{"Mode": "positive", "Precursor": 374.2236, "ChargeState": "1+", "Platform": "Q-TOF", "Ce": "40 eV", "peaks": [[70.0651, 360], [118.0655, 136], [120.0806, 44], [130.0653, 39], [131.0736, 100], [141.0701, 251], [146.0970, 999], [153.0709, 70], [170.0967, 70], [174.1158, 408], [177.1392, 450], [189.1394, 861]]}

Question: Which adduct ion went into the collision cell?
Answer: [M+H]+
Question: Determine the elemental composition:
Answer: C24H27N3O
Question: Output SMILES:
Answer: CN1CCN(c2ccccc2CNC(=O)Cc2cccc3ccccc23)CC1
